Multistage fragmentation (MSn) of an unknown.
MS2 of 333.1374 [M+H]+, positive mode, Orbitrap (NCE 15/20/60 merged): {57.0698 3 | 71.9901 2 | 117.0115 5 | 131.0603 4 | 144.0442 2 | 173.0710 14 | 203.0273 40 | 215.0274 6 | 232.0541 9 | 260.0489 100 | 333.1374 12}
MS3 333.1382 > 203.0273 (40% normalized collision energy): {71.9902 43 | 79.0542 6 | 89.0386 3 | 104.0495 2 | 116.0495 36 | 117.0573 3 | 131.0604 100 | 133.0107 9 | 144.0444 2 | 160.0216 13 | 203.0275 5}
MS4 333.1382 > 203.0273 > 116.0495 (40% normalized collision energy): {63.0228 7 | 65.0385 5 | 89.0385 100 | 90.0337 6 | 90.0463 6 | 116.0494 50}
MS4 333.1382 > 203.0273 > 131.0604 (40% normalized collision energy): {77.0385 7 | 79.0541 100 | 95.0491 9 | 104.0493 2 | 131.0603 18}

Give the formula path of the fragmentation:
C16H21N4O2S+ -(C6H14N2O)-> C10H7N2OS+
- Based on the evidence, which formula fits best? C16H20N4O2S
- Structure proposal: CC(C)(C)NC(=O)CSc1nc(=O)c(-c2ccccc2)c(N)[nH]1
